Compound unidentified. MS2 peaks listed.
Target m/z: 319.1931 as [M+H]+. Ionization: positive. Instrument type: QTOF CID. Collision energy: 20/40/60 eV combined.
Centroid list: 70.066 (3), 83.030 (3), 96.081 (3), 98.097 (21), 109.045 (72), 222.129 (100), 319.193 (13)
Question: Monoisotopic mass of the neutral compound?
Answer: 318.1856
Question: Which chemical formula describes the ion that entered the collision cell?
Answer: C17H24FN4O+
Question: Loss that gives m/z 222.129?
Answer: C4H7N3
Question: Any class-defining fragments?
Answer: 109.045 = fluorobenzyl
Question: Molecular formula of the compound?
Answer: C17H23FN4O
Question: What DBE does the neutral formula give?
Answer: 8
Question: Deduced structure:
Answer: Cc1nnc(CN2CCCC(OCc3ccccc3F)C2)n1C
